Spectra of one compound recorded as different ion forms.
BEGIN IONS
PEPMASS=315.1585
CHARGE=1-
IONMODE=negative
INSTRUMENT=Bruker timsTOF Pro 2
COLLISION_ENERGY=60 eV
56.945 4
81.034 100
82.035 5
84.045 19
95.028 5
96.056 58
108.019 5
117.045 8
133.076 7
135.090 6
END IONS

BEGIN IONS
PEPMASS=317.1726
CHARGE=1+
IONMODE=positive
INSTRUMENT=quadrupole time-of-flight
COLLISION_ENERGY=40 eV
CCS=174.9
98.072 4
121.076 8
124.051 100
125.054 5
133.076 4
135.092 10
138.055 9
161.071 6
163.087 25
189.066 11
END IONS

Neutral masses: 316.1658 from 315.1585 as [M-H]-; 316.1653 from 317.1726 as [M+H]+.
Formula: C15H20N6O2
Fragments: from the [M+H]+ precursor, 189.066 C10H9N2O2+, 163.087 C9H11N2O+, 138.055 C7H8NO2+, 135.092 C8H11N2+, 124.051 C5H6N3O+
Smiles: CN1C(=O)CCC(C(=O)Nc2nccn2C)C1c1nccn1C
